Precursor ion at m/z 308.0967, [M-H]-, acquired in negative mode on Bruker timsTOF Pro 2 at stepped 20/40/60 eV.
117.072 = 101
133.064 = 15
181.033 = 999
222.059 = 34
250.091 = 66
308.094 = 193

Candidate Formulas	C15H19NO4S (+1.6 ppm), C10H19F4NO3S (+5.8 ppm), C8H16FN7O3S (+6.6 ppm), C7H15F4N5O4 (-6.6 ppm), C19H11N5 (+8.2 ppm); 42 CHNOPSFCl formulas within 10 ppm
Formula	C15H19NO4S
Rdbe	7
Smiles	O=C(O)CN(C1CCC1)S(=O)(=O)c1ccc2c(c1)CCC2
